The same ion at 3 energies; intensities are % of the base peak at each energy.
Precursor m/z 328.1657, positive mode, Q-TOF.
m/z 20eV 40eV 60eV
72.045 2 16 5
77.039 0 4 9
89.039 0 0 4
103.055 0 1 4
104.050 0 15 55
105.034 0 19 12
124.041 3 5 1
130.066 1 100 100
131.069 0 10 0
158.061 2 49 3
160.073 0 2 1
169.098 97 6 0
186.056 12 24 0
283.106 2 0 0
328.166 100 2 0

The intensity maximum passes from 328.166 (C18H22N3O3+) at low energy to 130.066 (C9H8N+) at high energy.
{"adduct": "[M+H]+", "fragments": "186.056 C11H8NO2+; 169.098 C8H13N2O2+; 158.061 C10H8NO+; 130.066 C9H8N+; 72.045 C3H6NO+", "formula": "C18H21N3O3", "smiles": "c1ccccc1-c1nc(C)c(C(=O)N2CCC(C(=O)N(C)C)C2)o1"}
